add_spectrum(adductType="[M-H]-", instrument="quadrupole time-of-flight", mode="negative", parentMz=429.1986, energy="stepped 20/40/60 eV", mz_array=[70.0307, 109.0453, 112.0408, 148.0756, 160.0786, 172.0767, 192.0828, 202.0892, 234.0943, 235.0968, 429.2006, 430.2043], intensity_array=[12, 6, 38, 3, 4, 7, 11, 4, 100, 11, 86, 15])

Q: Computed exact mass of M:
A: 430.2057
Q: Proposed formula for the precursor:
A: C27H26FN2O2-
Q: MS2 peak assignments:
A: 234.0943 C13H13FNO2-; 112.0408 C5H6NO2-; 70.0307 C3H4NO-
Q: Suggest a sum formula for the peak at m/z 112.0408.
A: C5H6NO2-
Q: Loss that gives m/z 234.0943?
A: C14H13N
Q: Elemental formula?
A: C27H27FN2O2
Q: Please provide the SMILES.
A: C1(C(=O)NCCc2ccc(F)cc2)CCC(=O)N(Cc2ccccc2)C1c1ccccc1
Q: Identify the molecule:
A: 1-benzyl-N-[2-(4-fluorophenyl)ethyl]-6-oxo-2-phenylpiperidine-3-carboxamide
